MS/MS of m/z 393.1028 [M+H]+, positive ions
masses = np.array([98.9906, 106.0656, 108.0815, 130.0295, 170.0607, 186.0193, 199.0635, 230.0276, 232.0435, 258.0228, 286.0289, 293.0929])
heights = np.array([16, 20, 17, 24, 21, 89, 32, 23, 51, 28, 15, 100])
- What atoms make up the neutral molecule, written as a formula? C20H16N4O3S
- Note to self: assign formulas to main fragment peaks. 293.0929 C17H13N2O3+; 186.0193 C10H4NO3+; 130.0295 C8H4NO+
- Notes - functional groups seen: amide, benzene ring, furan
- Structure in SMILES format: Cc1ccc(NC(=O)c2oc3ccccc3c2NC(=O)c2snnc2C)cc1
- Which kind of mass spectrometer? Bruker timsTOF Pro 2
- CE: 20/40/60 eV combined
- Collision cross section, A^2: 197.9
